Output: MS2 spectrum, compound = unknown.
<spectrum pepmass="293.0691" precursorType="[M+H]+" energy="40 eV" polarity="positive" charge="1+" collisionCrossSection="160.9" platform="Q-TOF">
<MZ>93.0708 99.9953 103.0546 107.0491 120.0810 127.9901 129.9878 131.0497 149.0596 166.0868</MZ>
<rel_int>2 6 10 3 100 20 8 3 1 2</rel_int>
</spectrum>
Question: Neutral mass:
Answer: 292.0615
Question: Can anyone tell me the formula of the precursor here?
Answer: C14H14ClN2O3+
Question: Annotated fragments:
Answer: 127.9901 C5H3ClNO+, 120.0810 C8H10N+, 103.0546 C8H7+, 99.9953 C4H3ClN+
Question: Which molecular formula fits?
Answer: C14H13ClN2O3
Question: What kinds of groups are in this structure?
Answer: carboxylic acid; amide; benzene ring; aryl chloride
Question: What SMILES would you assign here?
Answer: c1ccccc1CC(NC(=O)c1cc(Cl)c[nH]1)C(=O)O
